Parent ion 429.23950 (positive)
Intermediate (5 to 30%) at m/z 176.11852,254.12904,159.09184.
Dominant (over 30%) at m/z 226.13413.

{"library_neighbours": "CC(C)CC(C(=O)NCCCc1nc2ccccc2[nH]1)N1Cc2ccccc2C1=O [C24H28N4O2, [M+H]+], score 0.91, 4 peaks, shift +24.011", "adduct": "[M+H]+", "formula": "C25H28N6O", "precursor_ion": "C25H29N6O+", "fragments": "254.12904 C15H16N3O+, 226.13413 C14H16N3+, 176.11852 C10H14N3+", "smiles": "Cc1cc(C)nc(NC(Cc2ccccc2)C(=O)NCCc2nc3ccccc3n2C)n1", "instrument": "Orbitrap ID-X", "collision_energy": "NCE 30"}
